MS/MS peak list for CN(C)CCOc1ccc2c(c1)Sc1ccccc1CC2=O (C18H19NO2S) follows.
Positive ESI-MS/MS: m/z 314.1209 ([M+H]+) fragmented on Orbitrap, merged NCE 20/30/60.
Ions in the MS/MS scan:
#m/e;rel_int;Annotation
42.0337;4;C2H4N+
44.0494;14;C2H6N+
57.0571;3;C3H7N+
70.0648;10;C4H8N+
72.0806;100;C4H10N+
185.0417;8;C12H9S+
213.0367;3;C13H9OS+
241.0319;5;C14H9O2S+
269.0634;12;C16H13O2S+
314.1212;53;C18H20NO2S+
